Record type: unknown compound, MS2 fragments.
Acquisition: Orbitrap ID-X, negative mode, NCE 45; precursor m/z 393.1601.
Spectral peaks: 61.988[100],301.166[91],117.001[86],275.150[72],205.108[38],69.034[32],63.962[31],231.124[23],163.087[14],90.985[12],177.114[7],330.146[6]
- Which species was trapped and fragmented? [M-H]-
- Composition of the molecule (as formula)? C18H26N4O4S
- Putative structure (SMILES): CC(C)C(=O)Nc1cc(C(=O)N2CCN(C3CCS(=O)(=O)C3)CC2)ccn1
